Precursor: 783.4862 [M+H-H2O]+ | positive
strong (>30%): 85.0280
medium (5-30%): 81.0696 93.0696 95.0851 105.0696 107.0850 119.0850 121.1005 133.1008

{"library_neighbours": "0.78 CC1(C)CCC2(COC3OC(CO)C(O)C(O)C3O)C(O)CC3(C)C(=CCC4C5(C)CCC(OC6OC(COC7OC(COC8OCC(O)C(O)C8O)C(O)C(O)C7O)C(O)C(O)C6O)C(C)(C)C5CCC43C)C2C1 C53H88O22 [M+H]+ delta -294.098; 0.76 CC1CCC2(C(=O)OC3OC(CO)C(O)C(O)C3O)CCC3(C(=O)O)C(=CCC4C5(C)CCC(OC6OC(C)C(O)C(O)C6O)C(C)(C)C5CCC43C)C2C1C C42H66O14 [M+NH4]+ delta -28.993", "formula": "C42H72O14", "smiles": "CC(CCC(OC1OC(CO)C(O)C(O)C1OC1OC(CO)C(O)C(O)C1O)C(C)(C)O)C1CCC2(C)C3CC=C4C(CCC(O)C4(C)C)C3(C)C(O)CC12C", "name": "Mogroside II-A", "instrument": "Orbitrap ID-X", "collision_energy": "NCE 60"}
